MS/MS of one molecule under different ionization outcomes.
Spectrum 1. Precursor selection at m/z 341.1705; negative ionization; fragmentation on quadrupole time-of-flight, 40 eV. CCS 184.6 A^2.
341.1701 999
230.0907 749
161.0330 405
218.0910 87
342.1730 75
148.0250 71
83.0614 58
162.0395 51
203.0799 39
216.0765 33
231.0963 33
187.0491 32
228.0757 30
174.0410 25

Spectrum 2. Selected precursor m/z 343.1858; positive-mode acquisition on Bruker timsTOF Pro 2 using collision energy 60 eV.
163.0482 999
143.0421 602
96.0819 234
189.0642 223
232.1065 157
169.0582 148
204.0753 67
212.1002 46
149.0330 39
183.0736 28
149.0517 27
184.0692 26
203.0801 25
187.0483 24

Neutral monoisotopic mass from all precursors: 342.1778 from 341.1705 as [M-H]-; 342.1785 from 343.1858 as [M+H]+.
{"formula": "C15H21F3N6", "fragments": "from the [M+H]+ precursor, 232.1065 C10H13F3N3+; 189.0642 C8H8F3N2+; 163.0482 C6H6F3N2+; 143.0421 C6H5F2N2+; 96.0819 C6H10N+", "smiles": "CCCn1ncnc1CN1CCCC(c2ncc(C(F)(F)F)[nH]2)C1"}
